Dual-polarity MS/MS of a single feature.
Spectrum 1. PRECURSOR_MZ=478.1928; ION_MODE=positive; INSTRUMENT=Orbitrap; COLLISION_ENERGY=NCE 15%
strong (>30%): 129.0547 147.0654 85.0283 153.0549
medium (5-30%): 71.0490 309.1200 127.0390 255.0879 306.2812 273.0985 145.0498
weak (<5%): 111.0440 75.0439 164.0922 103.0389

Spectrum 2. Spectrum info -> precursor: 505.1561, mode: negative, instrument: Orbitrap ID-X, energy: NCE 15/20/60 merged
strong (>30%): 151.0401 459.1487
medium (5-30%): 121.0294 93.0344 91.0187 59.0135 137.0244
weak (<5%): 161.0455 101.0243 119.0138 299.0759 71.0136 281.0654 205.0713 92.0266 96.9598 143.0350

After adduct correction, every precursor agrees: 460.1590 from 478.1928 as [M+NH4]+; 460.1579 from 505.1561 as [M+HCOO]-.
{"formula": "C20H28O12", "fragments": "from the [M+HCOO]- precursor, 459.1487 C20H27O12-; 151.0401 C8H7O3-; 121.0294 C7H5O2-; 93.0344 C6H5O-; 91.0187 C6H3O-", "smiles": "COC(=O)c1ccccc1OC1OC(CO)C(O)C(O)C1OC1OC(C)C(O)C(O)C1O"}
